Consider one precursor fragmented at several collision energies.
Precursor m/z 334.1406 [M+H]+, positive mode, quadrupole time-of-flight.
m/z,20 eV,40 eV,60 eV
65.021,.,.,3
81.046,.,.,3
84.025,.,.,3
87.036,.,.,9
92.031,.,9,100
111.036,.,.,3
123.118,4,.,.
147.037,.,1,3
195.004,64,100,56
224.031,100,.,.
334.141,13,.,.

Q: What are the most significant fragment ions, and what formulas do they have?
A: 195.004 C5H5F2N2O2S+
Q: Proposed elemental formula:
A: C14H21F2N3O2S
Q: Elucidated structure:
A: CC(C)(C)C1=CCN(S(=O)(=O)c2cnn(CC(F)F)c2)CC1
